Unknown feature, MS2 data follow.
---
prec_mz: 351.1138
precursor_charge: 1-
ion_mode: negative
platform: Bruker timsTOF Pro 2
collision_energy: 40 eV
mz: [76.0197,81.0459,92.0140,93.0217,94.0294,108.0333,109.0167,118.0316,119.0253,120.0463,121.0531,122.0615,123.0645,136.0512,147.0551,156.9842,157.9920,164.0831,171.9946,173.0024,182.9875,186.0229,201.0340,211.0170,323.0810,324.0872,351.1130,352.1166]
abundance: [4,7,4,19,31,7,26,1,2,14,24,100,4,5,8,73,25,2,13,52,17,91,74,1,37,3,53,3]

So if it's [M-H]-, the molecule itself is 351.1138 + 1.0073 = 352.1211 Da.
Accurate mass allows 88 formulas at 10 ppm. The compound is C15H20N4O4S (+1.6 ppm, 8 rings plus double bonds).
With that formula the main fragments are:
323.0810 C13H15N4O4S-, loss of ethylene (C2H4)
201.0340 C7H9N2O3S-, loss of C8H10N2O
186.0229 C7H8NO3S-, loss of C8H11N3O
173.0024 C5H5N2O3S-, loss of C10H14N2O
157.9920 C5H4NO3S-, loss of C10H15N3O
122.0615 C7H8NO-, loss of C8H11N3O3S
94.0294 C5H4NO-, loss of C10H15N3O3S
Fragments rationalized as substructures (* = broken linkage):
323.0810 *Oc1ccc(S(=O)(=O)NC2CCOC2c2cnn(C)c2)cn1
201.0340 *NS(=O)(=O)c1ccc(OCC)nc1
186.0229 *S(=O)(=O)c1ccc(OCC)nc1
173.0024 *NS(=O)(=O)c1ccc(O*)nc1
Identified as 6-ethoxy-N-[(2R,3S)-2-(1-methyl-1H-pyrazol-4-yl)oxolan-3-yl]pyridine-3-sulfonamide (C15H20N4O4S); SMILES: CCOc1ccc(S(=O)(=O)NC2CCOC2c2cnn(C)c2)cn1
